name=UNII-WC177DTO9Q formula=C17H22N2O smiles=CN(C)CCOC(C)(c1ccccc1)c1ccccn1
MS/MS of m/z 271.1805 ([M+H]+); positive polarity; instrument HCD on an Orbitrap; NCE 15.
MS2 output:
large, 30-100%:
182.0965 [C13H12N+]
medium, 5-30%:
90.0913 [C4H12NO+], 271.1803 [C17H23N2O+]
